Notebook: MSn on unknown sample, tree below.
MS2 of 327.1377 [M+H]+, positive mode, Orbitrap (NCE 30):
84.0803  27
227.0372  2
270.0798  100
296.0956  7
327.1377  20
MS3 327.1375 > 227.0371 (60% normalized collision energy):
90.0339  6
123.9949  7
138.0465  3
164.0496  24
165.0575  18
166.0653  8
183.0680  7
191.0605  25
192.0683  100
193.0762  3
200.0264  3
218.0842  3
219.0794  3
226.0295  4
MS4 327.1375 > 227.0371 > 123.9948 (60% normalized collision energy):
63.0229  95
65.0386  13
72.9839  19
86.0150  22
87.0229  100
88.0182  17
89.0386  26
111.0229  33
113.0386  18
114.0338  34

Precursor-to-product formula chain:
C18H20ClN4+ -(C5H12N2)-> C13H8ClN2+ -(C7H5N)-> C6H3ClN+
1. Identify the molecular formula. C18H19ClN4
2. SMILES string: CN1CCN(C2=Nc3cc(Cl)ccc3Nc3ccccc32)CC1
3. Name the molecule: clozapine
